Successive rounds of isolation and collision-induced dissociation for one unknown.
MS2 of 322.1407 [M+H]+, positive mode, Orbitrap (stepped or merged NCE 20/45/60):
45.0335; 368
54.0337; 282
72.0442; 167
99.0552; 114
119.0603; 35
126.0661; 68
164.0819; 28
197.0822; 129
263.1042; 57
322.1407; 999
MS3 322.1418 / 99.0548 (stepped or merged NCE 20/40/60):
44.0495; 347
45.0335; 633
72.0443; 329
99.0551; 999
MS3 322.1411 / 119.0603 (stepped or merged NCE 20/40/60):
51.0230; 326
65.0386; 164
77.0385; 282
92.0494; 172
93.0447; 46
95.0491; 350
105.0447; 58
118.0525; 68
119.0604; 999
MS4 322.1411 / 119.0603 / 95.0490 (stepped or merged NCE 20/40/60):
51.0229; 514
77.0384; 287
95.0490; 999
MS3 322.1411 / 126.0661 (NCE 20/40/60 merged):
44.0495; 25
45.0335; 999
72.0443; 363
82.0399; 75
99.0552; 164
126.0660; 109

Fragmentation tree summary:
C16H16N7O+, minus C11H8N4 gives C5H8N3O+
Q: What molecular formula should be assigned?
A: C16H15N7O
Q: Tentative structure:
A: OCCn1cc(Nc2ccc3nnc(-c4ccccc4)n3n2)cn1
